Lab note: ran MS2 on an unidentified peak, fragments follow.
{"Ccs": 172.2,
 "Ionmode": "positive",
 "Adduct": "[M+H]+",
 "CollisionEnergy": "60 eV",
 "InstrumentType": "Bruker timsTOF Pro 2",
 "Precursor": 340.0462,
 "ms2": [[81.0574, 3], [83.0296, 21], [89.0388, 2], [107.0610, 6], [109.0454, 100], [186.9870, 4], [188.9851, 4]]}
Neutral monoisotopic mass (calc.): 339.0383. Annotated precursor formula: C14H16BrFN3O+. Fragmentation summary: 186.9870 C6H8BrN2+; 109.0454 C7H6F+. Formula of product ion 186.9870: C6H8BrN2+. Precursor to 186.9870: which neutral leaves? C8H8FNO. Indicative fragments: 109.0454 = fluorobenzyl. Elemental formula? C14H15BrFN3O. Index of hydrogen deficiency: 8. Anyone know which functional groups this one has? amide, benzene ring, pyrazole, aryl fluoride, aryl bromide. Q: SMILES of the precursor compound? Cc1nn(CC(=O)NCc2ccccc2F)c(C)c1Br.
